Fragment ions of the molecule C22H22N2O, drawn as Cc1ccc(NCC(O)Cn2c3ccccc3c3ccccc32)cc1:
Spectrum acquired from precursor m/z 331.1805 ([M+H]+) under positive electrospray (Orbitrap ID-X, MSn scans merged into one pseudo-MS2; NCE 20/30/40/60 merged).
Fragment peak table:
91.054 43 C7H7+
120.081 25 C8H10N+
130.065 34 C9H8N+
131.073 23 C9H9N+
146.096 24 C10H12N+
150.046 23 C12H6+
152.062 100
153.070 22
180.081 72 C13H10N+
190.065 26 C14H8N+
191.073 54 C14H9N+
206.096 32 C15H12N+
